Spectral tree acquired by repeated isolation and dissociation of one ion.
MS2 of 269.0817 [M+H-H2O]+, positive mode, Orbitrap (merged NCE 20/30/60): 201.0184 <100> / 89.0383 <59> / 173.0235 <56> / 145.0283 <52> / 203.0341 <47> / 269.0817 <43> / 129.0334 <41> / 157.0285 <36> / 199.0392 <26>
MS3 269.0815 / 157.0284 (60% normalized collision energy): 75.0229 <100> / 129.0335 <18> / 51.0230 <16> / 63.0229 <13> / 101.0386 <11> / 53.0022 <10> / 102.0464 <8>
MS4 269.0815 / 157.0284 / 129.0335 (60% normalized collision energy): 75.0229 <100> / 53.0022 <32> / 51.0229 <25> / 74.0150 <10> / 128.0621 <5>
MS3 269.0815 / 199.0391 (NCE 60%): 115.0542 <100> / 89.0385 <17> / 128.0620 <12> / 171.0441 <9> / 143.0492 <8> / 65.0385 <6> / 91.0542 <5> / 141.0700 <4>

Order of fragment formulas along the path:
C16H13O4+, minus C6H8O2 gives C10H5O2+, minus CO gives C9H5O+
C16H13O4+, minus C4H6O gives C12H7O3+
- What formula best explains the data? C16H14O5
- To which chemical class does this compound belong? Furanocoumarins
- Structure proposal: CC1(C)OC1COc1c2occc2cc2ccc(=O)oc12
- Identify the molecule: Heraclenin
- What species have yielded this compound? Prangos uloptera, Ammi majus, Stauranthus perforatus and others
